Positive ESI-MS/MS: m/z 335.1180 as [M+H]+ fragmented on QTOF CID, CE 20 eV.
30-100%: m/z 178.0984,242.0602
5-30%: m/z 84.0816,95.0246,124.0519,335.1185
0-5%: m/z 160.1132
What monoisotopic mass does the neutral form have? 334.1100. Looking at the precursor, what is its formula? C15H19N4O3S+. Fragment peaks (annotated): 242.0602 C9H12N3O3S+; 178.0984 C9H12N3O+; 84.0816 C5H10N+. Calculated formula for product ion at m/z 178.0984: C9H12N3O+. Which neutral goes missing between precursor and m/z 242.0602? C6H7N. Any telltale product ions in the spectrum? 84.0816 = tetrahydropyridinium (piperidine type). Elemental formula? C15H18N4O3S. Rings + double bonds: 9. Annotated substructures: amide; aniline nitrogen; sulfonamide; benzene ring; piperidine; pyrazole. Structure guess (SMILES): O=C(c1cc[nH]n1)N1CCCC(S(=O)(=O)Nc2ccccc2)C1.
